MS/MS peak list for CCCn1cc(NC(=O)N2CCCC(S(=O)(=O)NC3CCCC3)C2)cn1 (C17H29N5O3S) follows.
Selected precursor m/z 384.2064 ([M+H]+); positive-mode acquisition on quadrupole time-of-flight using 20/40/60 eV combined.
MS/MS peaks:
Large (>30%): 84.081 [C5H10N+]; 110.035 [C4H4N3O+]; 152.082 [C7H10N3O+]; 191.049 [C6H11N2O3S+]; 299.118 [C12H19N4O3S+]; 384.207 [C17H30N5O3S+]
Medium (5-30%): 233.132 [C10H21N2O2S+]; 235.156 [C12H19N4O+]
Small (<5%): 82.041 [C3H4N3+]; 86.097 [C5H12N+]; 127.087 [C6H11N2O+]; 316.144 [C12H22N5O3S+]
Collision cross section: 196.8
